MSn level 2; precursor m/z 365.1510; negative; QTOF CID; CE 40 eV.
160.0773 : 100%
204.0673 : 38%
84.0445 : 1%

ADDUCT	[M-H]-
CANDIDATE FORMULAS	C21H22N2O4 (+0.9 ppm), C19H19FN6O (-5.9 ppm), C11H23ClF4N6O (+6.8 ppm), C21H23ClN4 (-7.8 ppm), C12H25F3N2O7 (-8.5 ppm); 81 CHNOPSFCl formulas within 10 ppm
FORMULA	C21H22N2O4
RDBE	12
SMILES	CC(NC(=O)COC(=O)c1cccc(N2CCCC2=O)c1)c1ccccc1
